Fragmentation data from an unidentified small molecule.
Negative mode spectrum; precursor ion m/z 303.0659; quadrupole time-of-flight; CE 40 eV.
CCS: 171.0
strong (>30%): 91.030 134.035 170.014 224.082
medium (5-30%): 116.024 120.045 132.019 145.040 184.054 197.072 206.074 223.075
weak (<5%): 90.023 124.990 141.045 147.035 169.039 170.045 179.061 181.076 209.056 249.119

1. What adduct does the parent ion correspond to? [M-H]-
2. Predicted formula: C14H13ClN4O2
3. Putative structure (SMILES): NC(=O)c1cccc(CNc2ncc(C(N)=O)cc2Cl)c1
